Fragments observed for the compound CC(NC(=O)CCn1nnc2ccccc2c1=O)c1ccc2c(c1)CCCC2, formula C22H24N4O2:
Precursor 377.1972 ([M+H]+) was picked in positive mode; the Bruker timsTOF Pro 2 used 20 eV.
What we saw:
[
117.0701: 3 "C9H9+"
159.1173: 100 "C12H15+"
162.0554: 8
191.0821: 9
]
